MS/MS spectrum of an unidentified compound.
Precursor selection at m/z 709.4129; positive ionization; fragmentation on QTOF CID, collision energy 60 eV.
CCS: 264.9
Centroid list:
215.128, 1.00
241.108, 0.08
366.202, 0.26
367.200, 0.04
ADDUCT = [2M+Na]+
FORMULA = C17H25N7O
SMILES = Cc1ccc(N2CCCC(NC(=O)Nc3ccn(C(C)C)n3)C2)nn1
